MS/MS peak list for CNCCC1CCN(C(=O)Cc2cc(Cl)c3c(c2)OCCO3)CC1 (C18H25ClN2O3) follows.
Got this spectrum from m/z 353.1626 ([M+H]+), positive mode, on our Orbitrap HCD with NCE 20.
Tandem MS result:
strong (>30%): 112.1116 353.1620
medium (5-30%): 143.1538 322.1202
weak (<5%): 183.0207
